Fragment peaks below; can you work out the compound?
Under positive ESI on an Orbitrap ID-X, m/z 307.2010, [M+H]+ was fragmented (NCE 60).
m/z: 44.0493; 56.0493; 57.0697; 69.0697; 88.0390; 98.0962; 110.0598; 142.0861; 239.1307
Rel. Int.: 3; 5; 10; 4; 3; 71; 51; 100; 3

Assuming [M+H]+, subtracting the adduct gives 307.2010 - 1.0073 = 306.1937 Da for the neutral.
7 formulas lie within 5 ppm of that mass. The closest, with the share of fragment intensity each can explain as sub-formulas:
C11H27N6O2P +1.3 ppm, 99%
C17H26N2O3 -2.0 ppm, 99%
C10H23FN8O2 +3.0 ppm, 99%
C10H26N8OS -4.3 ppm, 98%
Coverage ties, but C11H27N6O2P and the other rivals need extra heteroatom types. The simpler C17H26N2O3 is right (-2.0 ppm; RDBE 6).
Consistent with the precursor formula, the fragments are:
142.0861 C7H12NO2+, loss of C10H15NO
110.0598 C6H8NO+, loss of C11H19NO2
98.0962 C6H12N+, loss of C11H15NO3
69.0697 C5H9+, loss of C12H18N2O3
57.0697 C4H9+, loss of C13H18N2O3; butyl cation
56.0493 C3H6N+, loss of C14H21NO3
44.0493 C2H6N+, loss of C15H21NO3
Structural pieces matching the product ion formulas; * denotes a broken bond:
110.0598 *Oc1ccncc1C
98.0962 *CC1CCN(*)CC1
57.0697 *C(C)(C)C
Verdict: Cc1cnccc1OCC1CCN(C(=O)OC(C)(C)C)CC1 (formula C17H26N2O3).
